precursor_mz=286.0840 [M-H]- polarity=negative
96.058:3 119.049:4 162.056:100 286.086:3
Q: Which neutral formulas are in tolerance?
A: C7H19ClN5O3P (-0.4 ppm), C14H13N3O4 (+2.3 ppm), C14H16ClF2NO (+8.5 ppm), C11H17N3O4S (-9.4 ppm); 35 CHNOPSFCl formulas within 10 ppm
Q: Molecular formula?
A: C14H13N3O4
Q: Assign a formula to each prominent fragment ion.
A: 162.056 C9H8NO2-; 119.049 C8H7O-; 96.058 C4H6N3-
Q: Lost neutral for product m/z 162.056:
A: C5H4N2O2
Q: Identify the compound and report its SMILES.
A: c1cccc2c1OCC2C(=O)Nc1ccn(CC(=O)O)n1
Q: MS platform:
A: Bruker timsTOF Pro 2
Q: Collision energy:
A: 20 eV
Q: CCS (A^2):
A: 173.0
